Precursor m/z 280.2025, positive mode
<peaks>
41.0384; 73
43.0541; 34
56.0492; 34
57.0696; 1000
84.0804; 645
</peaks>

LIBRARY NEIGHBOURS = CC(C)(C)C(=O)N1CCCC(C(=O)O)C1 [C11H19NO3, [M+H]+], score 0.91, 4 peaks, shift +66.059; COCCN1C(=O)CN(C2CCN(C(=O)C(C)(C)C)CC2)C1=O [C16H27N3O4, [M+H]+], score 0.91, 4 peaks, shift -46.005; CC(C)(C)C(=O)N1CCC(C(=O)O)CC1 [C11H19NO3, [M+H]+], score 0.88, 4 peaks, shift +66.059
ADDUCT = [M+H]+
FORMULA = C15H25N3O2
DIAGNOSTIC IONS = 84.0804 = tetrahydropyridinium (piperidine type), 57.0696 = butyl cation
GROUPS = amide, piperidine
SMILES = CCCC(C(=O)N1CCCCC1c1ncon1)C(C)C
INSTRUMENT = Orbitrap ID-X
COLLISION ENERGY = 60% (normalized)
